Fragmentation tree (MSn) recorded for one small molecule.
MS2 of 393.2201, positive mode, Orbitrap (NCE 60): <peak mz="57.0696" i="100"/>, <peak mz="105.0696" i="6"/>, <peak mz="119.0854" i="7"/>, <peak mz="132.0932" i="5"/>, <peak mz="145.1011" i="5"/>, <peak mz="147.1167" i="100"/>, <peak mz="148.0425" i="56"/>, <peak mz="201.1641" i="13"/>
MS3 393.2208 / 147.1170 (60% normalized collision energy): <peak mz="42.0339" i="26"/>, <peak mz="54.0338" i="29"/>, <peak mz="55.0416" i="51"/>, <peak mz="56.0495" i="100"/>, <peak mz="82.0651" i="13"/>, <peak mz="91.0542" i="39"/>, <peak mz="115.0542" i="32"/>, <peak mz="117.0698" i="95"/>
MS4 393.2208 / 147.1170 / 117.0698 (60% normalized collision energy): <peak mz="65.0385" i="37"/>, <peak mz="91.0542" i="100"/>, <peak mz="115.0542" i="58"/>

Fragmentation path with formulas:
C21H33N2O3S+, minus C10H18N2O3S gives C11H15+, minus C2H6 gives C9H9+
- Identify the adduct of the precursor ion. [M+H]+
- Candidate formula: C21H32N2O3S
- Enter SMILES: CC(C)(C)c1ccc(C2(NC(=O)CN3CCS(=O)(=O)CC3)CCCC2)cc1
